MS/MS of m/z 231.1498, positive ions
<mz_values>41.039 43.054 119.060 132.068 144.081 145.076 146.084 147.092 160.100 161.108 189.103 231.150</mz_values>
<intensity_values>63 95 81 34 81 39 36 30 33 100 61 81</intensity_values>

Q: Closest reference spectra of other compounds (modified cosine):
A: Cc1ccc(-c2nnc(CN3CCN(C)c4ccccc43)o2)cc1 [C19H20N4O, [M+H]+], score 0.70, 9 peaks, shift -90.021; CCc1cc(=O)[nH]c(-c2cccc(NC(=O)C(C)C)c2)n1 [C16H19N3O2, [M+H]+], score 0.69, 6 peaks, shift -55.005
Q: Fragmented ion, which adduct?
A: [M+H]+
Q: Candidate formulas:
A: C11H19FN2O2 (-2.3 ppm), C14H18N2O (+2.7 ppm), C12H23O2P (-4.5 ppm)
Q: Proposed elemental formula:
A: C14H18N2O
Q: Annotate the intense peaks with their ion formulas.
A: 189.103 C11H13N2O+, 161.108 C10H13N2+, 146.084 C9H10N2+, 145.076 C9H9N2+, 144.081 C10H10N+, 119.060 C7H7N2+, 43.054 C3H7+, 41.039 C3H5+
Q: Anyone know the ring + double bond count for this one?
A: 7
Q: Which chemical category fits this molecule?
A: Organoheterocyclic compounds / Pyrazolopyridines
Q: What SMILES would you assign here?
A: CC(C)c1nn2ccccc2c1C(=O)C(C)C
Q: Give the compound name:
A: ibudilast
Q: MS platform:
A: Orbitrap ID-X
Q: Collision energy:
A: NCE 45%
